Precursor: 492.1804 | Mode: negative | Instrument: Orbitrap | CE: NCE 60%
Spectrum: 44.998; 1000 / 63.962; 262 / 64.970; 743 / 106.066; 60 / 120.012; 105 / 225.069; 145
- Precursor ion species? [M+HCOO]-
- what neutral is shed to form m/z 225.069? C13H17NO5
- Give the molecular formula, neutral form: C22H29N3O5S
- What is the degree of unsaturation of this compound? 10
- Please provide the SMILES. COc1ccc(CC(=O)NCCS(=O)(=O)N2CCN(c3ccccc3)CC2)cc1OC
